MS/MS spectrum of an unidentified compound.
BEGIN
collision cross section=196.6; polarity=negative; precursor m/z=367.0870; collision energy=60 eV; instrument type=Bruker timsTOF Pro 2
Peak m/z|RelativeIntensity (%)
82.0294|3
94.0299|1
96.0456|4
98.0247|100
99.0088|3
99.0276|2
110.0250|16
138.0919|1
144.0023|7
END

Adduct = [M-H]-
Neutral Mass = 368.0939
Fragments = 144.0023 C6H4ClFN-; 110.0250 C5H4NO2-; 98.0247 C4H4NO2-; 96.0456 C5H6NO-
Formula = C17H18ClFN2O4
Groups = carboxylic acid, amide, lactam, benzene ring, aryl fluoride, aryl chloride
Smiles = C(=O)(O)CC1CC(NC(=O)C2CC(=O)N(c3ccc(Cl)c(F)c3)C2)C1
